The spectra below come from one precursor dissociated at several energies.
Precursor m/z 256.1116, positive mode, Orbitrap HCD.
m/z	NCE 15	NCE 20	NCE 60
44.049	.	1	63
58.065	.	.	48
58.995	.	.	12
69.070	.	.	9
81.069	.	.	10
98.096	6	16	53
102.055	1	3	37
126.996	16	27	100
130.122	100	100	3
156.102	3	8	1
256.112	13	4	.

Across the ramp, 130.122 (C7H16NO+) is the base peak at the low end and 126.996 (C4H3N2OS+) at the high end.
adduct	[M+H]+
fragments	130.122 C7H16NO+; 126.996 C4H3N2OS+; 98.096 C6H12N+; 81.069 C6H9+; 58.065 C3H8N+; 44.049 C2H6N+
formula	C11H17N3O2S
smiles	COC1CCCN(C(=O)Nc2nccs2)CC1
